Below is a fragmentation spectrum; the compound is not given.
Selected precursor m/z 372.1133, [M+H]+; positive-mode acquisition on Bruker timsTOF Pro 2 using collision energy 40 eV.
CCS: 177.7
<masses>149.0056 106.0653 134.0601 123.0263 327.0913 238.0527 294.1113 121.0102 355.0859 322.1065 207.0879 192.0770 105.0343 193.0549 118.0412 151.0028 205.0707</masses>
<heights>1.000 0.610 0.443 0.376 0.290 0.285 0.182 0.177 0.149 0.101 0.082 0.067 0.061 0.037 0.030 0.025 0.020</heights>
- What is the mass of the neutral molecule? 371.1052
- State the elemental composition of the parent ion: C17H18N5O3S+
- Major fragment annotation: 149.0056 C8H5OS+; 134.0601 C8H8NO+; 106.0653 C7H8N+
- Assign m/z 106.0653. C7H8N+
- Precursor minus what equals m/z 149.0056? C9H13N5O2
- Which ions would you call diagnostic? 105.0343 = benzoyl
- Deduce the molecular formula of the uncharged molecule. C17H17N5O3S
- Calc. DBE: 12
- Predicted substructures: carboxylic acid, amide, thioether, benzene ring, pyrimidine
- Connectivity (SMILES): Cc1nc2nc(SCc3ccc(C(N)=O)cc3)nn2c(C)c1CC(=O)O
